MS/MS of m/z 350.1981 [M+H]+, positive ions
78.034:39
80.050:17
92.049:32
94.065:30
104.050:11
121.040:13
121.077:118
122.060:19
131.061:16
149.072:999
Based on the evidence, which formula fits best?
C20H23N5O
What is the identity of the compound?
2-{4-[2-(dimethylamino)pyridine-3-carbonyl]-1,4-diazepan-1-yl}benzonitrile
SMILES:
c1cccc(N2CCCN(C(=O)c3cccnc3N(C)C)CC2)c1C#N
MS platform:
Bruker timsTOF Pro 2
CE:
40 eV
Collision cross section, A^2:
178.0
